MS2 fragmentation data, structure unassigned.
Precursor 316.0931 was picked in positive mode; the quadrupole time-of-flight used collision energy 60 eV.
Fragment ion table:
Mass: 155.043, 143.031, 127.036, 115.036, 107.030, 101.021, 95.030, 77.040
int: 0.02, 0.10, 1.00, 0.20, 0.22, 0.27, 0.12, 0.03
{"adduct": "[M+H]+", "precursor_ion": "C13H16F2N3O2S+", "formula": "C13H15F2N3O2S", "groups": "sulfonamide; benzene ring; pyrazole; aryl fluoride", "smiles": "Cc1cc(F)c(S(=O)(=O)N(C)CCn2cccn2)cc1F"}
